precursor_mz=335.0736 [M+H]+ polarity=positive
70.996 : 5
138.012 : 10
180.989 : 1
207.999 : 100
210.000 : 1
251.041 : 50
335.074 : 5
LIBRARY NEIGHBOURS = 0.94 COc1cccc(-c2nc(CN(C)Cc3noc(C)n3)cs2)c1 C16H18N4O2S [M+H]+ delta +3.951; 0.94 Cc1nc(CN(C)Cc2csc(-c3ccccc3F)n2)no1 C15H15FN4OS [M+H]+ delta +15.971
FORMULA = C15H15ClN4OS
FRAGMENTS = 251.041 C12H12ClN2S+, 207.999 C10H7ClNS+
NAME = {[2-(4-chlorophenyl)-1,3-thiazol-4-yl]methyl}(methyl)[(5-methyl-1,2,4-oxadiazol-3-yl)methyl]amine
SMILES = Cc1nc(CN(C)Cc2csc(-c3ccc(Cl)cc3)n2)no1
INSTRUMENT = Bruker timsTOF Pro 2
COLLISION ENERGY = stepped 20/40/60 eV
CCS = 176.4
